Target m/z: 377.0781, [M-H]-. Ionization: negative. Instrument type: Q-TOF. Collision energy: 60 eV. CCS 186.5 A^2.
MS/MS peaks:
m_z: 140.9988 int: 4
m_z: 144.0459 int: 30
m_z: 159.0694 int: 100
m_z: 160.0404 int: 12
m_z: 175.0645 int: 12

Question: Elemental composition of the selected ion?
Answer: C18H15F2N2O3S-
Question: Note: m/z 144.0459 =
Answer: C9H6NO-
Question: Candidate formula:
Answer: C18H16F2N2O3S
Question: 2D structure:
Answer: CC1(C)C(=O)Nc2ccc(S(=O)(=O)N3Cc4cc(F)c(F)cc4C3)cc21
